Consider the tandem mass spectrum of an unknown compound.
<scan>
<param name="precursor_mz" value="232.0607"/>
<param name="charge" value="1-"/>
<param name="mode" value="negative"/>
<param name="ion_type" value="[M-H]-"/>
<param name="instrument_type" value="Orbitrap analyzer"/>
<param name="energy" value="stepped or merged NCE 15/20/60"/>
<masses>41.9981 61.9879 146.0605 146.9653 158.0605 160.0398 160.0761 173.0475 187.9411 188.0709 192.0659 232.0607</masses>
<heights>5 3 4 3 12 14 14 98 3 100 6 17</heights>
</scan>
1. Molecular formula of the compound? C12H11NO4
2. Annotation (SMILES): Cc1ccc2c(c1)C(=O)N(C(C)C(=O)O)C2=O
